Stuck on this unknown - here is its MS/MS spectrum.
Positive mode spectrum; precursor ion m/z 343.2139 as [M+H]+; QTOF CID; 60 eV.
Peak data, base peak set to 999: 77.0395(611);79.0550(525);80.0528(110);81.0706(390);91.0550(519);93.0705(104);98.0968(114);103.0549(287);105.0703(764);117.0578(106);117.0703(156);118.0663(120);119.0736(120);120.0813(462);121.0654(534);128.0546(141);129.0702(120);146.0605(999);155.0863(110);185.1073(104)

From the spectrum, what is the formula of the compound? C19H26N4O2
SMILES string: C1CCC(O)C1CNC(=O)NCc1cccc(Cn2ccnc2C)c1
